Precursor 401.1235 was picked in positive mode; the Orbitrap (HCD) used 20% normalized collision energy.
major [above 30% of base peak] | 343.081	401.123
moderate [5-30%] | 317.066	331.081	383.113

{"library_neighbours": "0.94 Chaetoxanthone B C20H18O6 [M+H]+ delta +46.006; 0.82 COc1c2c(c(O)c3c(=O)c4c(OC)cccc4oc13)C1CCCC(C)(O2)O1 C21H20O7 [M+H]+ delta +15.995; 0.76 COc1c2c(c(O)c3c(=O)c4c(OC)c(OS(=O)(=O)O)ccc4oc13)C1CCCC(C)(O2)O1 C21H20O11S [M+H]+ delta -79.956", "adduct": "[M+H]+", "neutral_mass": "400.1158", "candidate_formulas": "C21H20O8 (+1.0 ppm), C19H22F2O5S (+1.6 ppm), C14H26ClFN4O2S2 (-1.9 ppm); 94 CHNOPSFCl formulas within 5 ppm", "formula": "C21H20O8", "fragments": "383.113 C21H19O7+, 343.081 C18H15O7+, 331.081 C17H15O7+, 317.066 C16H13O7+", "class": "Organoheterocyclic compounds > Benzopyrans > 1-benzopyrans", "groups": "phenol, methoxy, benzene ring", "smiles": "COc1c2c(c(O)c3c(=O)c4c(OC)c(O)ccc4oc13)C1CCCC(C)(O2)O1"}
